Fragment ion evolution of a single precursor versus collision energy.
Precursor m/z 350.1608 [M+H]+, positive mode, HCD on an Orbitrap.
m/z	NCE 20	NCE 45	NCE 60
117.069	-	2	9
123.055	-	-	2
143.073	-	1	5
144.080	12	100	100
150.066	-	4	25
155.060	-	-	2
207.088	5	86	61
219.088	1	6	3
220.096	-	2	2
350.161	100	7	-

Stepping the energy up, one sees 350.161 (C19H20N5O2+) lose its lead to 144.080 (C10H10N+).
fragments: 207.088 C9H11N4O2+, 150.066 C7H8N3O+, 144.080 C10H10N+
formula: C19H19N5O2
smiles: Cn1c(=O)c2c(NCCc3c[nH]c4ccccc34)ccnc2n(C)c1=O
